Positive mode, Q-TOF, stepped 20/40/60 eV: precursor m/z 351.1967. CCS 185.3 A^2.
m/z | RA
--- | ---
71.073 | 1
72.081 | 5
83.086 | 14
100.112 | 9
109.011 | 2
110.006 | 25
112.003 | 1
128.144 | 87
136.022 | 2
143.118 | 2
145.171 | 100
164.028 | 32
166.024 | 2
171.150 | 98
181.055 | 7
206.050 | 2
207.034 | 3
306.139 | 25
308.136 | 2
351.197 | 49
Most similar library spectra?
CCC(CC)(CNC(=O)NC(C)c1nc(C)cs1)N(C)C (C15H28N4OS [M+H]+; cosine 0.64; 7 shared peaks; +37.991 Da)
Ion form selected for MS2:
[M+H]+
Molecular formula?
C16H26N6OS
Identify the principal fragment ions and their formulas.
306.139 C14H20N5OS+; 181.055 C7H9N4S+; 171.150 C9H19N2O+; 164.028 C7H6N3S+; 145.171 C8H21N2+; 128.144 C8H18N+; 100.112 C6H14N+; 83.086 C6H11+
What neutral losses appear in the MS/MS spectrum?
C2H7N (dimethylamine or ethylamine) to 306.139
Translate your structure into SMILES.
CC(C)CC(CN(C)C)NC(=O)NCc1nc(-c2cccs2)n[nH]1
